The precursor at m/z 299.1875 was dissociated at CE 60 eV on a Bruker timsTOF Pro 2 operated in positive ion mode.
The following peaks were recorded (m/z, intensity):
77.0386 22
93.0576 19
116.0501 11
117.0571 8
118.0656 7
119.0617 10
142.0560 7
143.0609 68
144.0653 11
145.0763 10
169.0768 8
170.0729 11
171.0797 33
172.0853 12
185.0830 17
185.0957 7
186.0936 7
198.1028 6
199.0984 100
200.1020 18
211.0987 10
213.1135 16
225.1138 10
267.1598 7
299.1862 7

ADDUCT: [M+H]+
FORMULA: C17H22N4O
SMILES: OCC1CCCN(c2cc(Nc3ccccc3)ncn2)CC1
